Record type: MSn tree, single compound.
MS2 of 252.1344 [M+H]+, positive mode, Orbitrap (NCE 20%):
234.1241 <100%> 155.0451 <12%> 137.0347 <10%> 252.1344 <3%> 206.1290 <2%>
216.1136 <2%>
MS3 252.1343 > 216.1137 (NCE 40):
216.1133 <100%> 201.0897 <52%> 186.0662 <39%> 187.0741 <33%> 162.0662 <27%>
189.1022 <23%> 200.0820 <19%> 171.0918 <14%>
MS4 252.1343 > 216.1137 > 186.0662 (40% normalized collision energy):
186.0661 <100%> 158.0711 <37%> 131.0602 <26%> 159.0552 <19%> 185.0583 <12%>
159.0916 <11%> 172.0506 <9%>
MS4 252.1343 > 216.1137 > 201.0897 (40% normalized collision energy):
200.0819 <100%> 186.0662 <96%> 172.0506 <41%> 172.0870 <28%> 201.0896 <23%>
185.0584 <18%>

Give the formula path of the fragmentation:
C12H18N3O3+ -(H4O2)-> C12H14N3O+ -(C2H6)-> C10H8N3O+
C12H18N3O3+ -(H4O2)-> C12H14N3O+ -(CH3)-> C11H11N3O+
{"formula": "C12H17N3O3", "smiles": "CC1CCN(C(=O)c2c(C(=O)O)cnn2C)CC1"}
